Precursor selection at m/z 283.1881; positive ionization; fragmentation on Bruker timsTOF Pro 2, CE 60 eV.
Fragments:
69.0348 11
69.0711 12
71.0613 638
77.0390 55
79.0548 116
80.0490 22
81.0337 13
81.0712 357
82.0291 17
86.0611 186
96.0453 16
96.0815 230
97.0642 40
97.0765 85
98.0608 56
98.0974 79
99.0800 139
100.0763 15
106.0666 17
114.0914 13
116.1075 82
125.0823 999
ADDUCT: [M+H]+
FORMULA: C12H22N6O2
SMILES: N1(C(=O)NCc2nnc(N(C)C)[nH]2)CCCC1(C)CO
